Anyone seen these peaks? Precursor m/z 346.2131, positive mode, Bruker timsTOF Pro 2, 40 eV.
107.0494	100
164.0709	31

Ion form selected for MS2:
[M+H]+
Mass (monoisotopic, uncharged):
345.2052
Which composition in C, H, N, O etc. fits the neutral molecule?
C19H27N3O3
Annotated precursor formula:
C19H28N3O3+
Give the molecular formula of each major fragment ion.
164.0709 C9H10NO2+; 107.0494 C7H7O+
Which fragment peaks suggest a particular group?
107.0494 = hydroxybenzyl
In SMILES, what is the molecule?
CC1CN(C(=O)C2CC2)CCC1NCc1ccc(OCC(N)=O)cc1
Which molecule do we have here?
2-(4-{[(1-cyclopropanecarbonyl-3-methylpiperidin-4-yl)amino]methyl}phenoxy)acetamide
